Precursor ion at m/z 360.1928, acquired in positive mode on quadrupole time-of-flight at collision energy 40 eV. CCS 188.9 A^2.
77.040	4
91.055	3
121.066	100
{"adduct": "[M+H]+", "formula": "C19H25N3O4", "fragments": "121.066 C8H9O+; 91.055 C7H7+; 77.040 C6H5+", "diagnostic_ions": "121.066 = methoxybenzyl; 91.055 = benzyl/tropylium; 77.040 = phenyl", "smiles": "COc1ccc(COCC(=O)NC2CC(Cn3cccn3)CC2O)cc1"}
